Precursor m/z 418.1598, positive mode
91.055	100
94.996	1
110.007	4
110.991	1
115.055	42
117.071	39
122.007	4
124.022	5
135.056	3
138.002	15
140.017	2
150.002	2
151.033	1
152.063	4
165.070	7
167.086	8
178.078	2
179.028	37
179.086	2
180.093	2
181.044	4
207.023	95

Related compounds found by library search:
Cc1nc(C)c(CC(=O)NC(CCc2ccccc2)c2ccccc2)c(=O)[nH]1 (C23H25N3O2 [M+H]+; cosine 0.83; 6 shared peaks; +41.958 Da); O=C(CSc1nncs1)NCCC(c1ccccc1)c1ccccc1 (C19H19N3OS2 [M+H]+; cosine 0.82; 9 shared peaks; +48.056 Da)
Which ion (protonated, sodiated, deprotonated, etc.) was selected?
[M+H]+
Neutral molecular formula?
C24H23N3O2S
Fragmentation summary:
179.028 C8H7N2OS+; 167.086 C13H11+; 165.070 C13H9+; 117.071 C9H9+; 115.055 C9H7+
Give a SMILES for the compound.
Cc1c(C(=O)NCC(C)(c2ccccc2)c2ccccc2)sc2ncn(C)c(=O)c12
MS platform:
Bruker timsTOF Pro 2
CE:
60 eV
CCS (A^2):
201.2
